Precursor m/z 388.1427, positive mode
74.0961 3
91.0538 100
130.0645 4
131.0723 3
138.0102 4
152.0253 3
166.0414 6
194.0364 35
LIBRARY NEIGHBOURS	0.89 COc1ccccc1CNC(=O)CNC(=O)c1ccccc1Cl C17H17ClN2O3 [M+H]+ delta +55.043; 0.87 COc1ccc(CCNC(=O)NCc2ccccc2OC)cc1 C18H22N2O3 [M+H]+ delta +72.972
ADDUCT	[M+H]+
NEUTRAL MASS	387.1350
FORMULA	C20H22ClN3O3
FRAGMENTS	194.0364 C10H9ClNO+; 166.0414 C9H9ClN+; 138.0102 C7H5ClN+; 131.0723 C9H9N+; 130.0645 C9H8N+; 91.0538 C7H7+
GROUPS	lactam; alcohol; urea; benzene ring; aryl chloride
SMILES	O=C(NC1CC(=O)N(c2ccc(Cl)cc2)C1)N(CCO)Cc1ccccc1
INSTRUMENT	Orbitrap ID-X
COLLISION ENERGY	60% (normalized)
